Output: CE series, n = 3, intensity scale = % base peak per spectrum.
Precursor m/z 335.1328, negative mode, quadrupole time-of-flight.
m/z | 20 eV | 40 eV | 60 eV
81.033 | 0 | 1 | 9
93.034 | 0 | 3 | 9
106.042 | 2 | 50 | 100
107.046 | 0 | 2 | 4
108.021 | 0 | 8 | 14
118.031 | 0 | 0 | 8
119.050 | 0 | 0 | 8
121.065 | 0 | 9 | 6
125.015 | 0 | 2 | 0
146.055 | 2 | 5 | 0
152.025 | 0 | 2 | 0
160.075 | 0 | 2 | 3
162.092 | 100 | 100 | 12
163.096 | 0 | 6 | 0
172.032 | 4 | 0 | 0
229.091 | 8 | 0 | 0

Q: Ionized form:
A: [M-H]-
Q: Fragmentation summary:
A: 162.092 C10H12NO-; 108.021 C4H2N3O-
Q: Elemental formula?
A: C16H18F2N4O2
Q: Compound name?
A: N-[1-(2,2-difluoroethyl)-1H-pyrazol-4-yl]-3-methyl-2,3,4,5-tetrahydro-1,4-benzoxazepine-4-carboxamide
Q: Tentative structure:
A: CC1COc2ccccc2CN1C(=O)Nc1cnn(CC(F)F)c1
